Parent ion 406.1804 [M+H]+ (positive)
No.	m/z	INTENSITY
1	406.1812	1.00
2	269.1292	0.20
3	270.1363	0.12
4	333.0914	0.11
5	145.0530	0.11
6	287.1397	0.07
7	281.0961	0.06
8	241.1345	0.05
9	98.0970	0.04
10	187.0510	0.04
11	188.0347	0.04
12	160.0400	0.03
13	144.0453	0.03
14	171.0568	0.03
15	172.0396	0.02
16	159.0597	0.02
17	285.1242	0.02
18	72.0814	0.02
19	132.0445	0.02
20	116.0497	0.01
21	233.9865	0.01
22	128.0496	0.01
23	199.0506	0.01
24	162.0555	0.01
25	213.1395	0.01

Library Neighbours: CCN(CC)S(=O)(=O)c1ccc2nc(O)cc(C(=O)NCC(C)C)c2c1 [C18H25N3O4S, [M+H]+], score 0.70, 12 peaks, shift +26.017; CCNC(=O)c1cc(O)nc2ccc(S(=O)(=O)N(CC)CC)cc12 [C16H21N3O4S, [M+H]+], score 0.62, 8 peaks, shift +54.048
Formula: C20H27N3O4S
Fragments: 333.0914 C16H17N2O4S+, 270.1363 C16H18N2O2+, 269.1292 C16H17N2O2+
Groups: amide; sulfonamide; benzene ring; pyridine
Smiles: C1CCCN(C(=O)c2cc(O)nc3ccc(S(=O)(=O)N(CC)CC)cc23)CC1
Instrument: Bruker timsTOF Pro 2
Collision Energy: 20/40/60 eV combined
Ccs: 197.6
